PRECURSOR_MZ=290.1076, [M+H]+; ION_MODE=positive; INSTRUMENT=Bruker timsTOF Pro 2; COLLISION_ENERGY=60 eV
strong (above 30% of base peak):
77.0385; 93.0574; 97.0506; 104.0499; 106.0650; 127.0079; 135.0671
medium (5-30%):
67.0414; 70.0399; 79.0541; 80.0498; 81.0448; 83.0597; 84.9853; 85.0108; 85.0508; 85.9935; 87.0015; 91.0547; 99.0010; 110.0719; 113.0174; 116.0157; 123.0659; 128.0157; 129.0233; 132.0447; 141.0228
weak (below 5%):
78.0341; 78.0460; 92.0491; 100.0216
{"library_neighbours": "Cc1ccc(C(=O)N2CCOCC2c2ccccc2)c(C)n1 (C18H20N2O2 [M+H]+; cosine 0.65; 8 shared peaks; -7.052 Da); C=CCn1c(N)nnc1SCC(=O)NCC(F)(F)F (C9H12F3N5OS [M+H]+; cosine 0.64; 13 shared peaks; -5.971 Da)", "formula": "C13H15N5OS", "fragments": "127.0079 C3H3N4S+, 106.0650 C7H8N+, 77.0385 C6H5+", "groups": "amide; thioether; benzene ring", "smiles": "C=CCn1c(N)nnc1SCC(=O)Nc1ccccc1"}
